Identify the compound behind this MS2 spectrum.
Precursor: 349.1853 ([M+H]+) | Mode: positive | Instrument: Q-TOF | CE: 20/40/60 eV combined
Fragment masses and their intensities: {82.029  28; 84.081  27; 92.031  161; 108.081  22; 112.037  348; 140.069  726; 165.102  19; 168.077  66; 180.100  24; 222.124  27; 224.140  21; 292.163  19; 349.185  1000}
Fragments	168.077 C7H10N3O2+, 140.069 C5H9F3N+, 112.037 C3H5F3N+, 92.031 C3H4F2N+
Formula	C15H23F3N4O2
Groups	tertiary amine, aniline nitrogen, pyrrolidine, pyrimidine, trifluoromethyl
Smiles	CCN(CC1CCN(c2cc(=O)n(C)c(=O)n2C)C1)CC(F)(F)F
